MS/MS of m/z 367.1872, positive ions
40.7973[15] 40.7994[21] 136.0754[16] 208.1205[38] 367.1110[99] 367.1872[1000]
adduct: [M+H]+
formula: C19H22N6O2
precursor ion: C19H23N6O2+
smiles: c1(N2CCOCC2)cncc(C(=O)Nc2ccc3nc(N(C)C)[nH]c3c2)c1
instrument: Orbitrap ID-X
collision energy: NCE 20%
